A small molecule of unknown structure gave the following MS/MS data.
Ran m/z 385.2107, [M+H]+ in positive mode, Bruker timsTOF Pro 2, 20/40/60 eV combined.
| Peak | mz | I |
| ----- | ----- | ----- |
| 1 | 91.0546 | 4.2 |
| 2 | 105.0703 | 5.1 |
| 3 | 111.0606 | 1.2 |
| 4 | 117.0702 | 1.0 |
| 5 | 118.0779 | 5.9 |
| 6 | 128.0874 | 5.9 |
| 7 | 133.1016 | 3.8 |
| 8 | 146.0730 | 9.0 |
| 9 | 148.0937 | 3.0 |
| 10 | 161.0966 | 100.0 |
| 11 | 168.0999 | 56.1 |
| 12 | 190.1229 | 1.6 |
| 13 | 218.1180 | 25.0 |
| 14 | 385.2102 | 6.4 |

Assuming [M+H]+, subtracting the adduct gives 385.2107 - 1.0073 = 384.2034 Da for the neutral.
Elemental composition C20H27F3N2O2 (+2.5 ppm, RDBE 7), picked from 66 formulas within 10 ppm.
My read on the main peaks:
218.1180 C13H16NO2+, loss of C7H12F3N
168.0999 C7H13F3N+, loss of C13H15NO2
161.0966 C11H13O+, loss of C9H15F3N2O
146.0730 C10H10O+, loss of C10H18F3N2O
133.1016 C10H13+, loss of C10H15F3N2O2
128.0874 C7H11FN+, loss of C13H17F2NO2
118.0779 C9H10+, loss of C11H18F3N2O2
Putative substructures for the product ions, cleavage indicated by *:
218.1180 *C(=O)CNC(=O)c1ccc(C(C)(C)C)cc1
168.0999 *N1CCC(C(F)(F)F)C1(C)C
161.0966 *C(=O)c1ccc(C(C)(C)C)cc1
133.1016 *c1ccc(C(C)(C)C)cc1
It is 4-tert-butyl-N-{2-[2,2-dimethyl-3-(trifluoromethyl)pyrrolidin-1-yl]-2-oxoethyl}benzamide, C20H27F3N2O2; SMILES string CC(C)(C)c1ccc(C(=O)NCC(=O)N2CCC(C(F)(F)F)C2(C)C)cc1.
